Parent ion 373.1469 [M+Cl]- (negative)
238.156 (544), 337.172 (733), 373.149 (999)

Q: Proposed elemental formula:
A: C16H26N4O2S
Q: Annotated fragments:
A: 337.172 C16H25N4O2S-; 238.156 C12H20N3O2-
Q: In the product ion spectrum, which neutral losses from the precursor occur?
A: ClH (hydrogen chloride) to 337.172
Q: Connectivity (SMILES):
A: CC(C)(C)NC(=O)N1CCC(CNC(=O)Nc2cccs2)CC1
Q: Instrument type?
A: Orbitrap ID-X
Q: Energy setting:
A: NCE 20%
